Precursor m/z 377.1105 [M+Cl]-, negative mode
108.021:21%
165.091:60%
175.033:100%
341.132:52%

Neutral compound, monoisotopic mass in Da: 342.1402. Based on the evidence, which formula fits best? C19H22N2O2S. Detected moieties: thioether; benzene ring; imidazole. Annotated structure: O(c1ccc(OCCSc2nc3ccccc3[nH]2)cc1)C(C)CC. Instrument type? Orbitrap ID-X. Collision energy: NCE 20.
